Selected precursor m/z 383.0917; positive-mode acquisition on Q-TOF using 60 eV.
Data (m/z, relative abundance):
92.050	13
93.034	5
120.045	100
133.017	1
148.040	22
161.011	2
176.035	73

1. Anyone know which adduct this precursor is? [M+H]+
2. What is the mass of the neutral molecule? 382.0833
3. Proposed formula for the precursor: C19H16ClN4O3+
4. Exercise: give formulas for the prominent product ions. 176.035 C9H6NO3+, 148.040 C8H6NO2+, 120.045 C7H6NO+, 92.050 C6H6N+
5. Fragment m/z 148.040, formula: C8H6NO2+
6. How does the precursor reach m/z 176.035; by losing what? C10H10ClN3
7. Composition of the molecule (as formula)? C19H15ClN4O3
8. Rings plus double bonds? 14
9. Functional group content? amide, benzene ring, pyrazole, aryl chloride
10. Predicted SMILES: Cc1cc(NC(=O)c2cccc3c2oc(=O)n3C)n(-c2ccc(Cl)cc2)n1
11. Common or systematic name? N-[1-(4-chlorophenyl)-3-methyl-1H-pyrazol-5-yl]-3-methyl-2-oxo-2,3-dihydro-1,3-benzoxazole-7-carboxamide
